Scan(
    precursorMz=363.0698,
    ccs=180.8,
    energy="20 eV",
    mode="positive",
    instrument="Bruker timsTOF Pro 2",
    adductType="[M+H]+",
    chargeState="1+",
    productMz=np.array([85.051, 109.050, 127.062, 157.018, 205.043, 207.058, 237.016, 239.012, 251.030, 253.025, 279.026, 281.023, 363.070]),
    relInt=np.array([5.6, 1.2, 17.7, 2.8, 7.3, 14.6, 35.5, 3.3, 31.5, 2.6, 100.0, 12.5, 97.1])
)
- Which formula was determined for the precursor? C14H15N6O2S2+
- Composition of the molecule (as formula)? C14H14N6O2S2
- What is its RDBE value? 11
- Annotation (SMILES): O=C(CSCc1nc2sc3c(c2c(=O)[nH]1)CCC3)Nc1nnc[nH]1
